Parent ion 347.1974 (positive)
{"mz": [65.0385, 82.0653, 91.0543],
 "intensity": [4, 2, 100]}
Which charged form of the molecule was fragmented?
[M+NH4]+
Provide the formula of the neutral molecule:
C17H20FN5O
Groups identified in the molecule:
lactam; tertiary amine; benzene ring; aryl fluoride
Candidate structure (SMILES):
O=C1NCCCC1N1CCn2c(Cc3ccccc3F)nnc2C1
Identity:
3-{3-[(2-fluorophenyl)methyl]-5H,6H,7H,8H-[1,2,4]triazolo[4,3-a]pyrazin-7-yl}piperidin-2-one
Instrument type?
Bruker timsTOF Pro 2
Collision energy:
60 eV
Collision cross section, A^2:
181.9
